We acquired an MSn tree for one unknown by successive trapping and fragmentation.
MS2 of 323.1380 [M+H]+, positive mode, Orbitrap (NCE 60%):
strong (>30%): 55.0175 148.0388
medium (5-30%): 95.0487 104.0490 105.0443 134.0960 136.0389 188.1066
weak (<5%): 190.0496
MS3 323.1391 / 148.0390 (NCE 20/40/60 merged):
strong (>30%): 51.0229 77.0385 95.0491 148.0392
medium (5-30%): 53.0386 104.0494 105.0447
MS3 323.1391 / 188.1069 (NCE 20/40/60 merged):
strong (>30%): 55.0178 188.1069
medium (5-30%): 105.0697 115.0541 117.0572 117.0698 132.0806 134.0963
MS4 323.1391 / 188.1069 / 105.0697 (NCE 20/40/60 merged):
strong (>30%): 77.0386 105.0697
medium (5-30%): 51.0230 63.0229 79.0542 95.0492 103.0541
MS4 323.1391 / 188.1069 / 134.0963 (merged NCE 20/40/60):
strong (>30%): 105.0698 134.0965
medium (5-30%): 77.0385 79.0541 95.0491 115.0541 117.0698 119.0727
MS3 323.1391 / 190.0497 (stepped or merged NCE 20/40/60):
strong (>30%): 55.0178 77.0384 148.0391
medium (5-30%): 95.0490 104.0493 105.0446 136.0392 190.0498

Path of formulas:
C19H19N2O3+, minus C11H13NO gives C8H6NO2+
C19H19N2O3+, minus C7H5NO2 gives C12H14NO+, minus C4H5NO gives C8H9+
C19H19N2O3+, minus C7H5NO2 gives C12H14NO+, minus C3H2O gives C9H12N+
C19H19N2O3+, minus C9H11N gives C10H8NO3+
{"formula": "C19H18N2O3", "smiles": "c1cccc2c1CN(C(=O)CCn1c(=O)oc3ccccc31)CC2"}
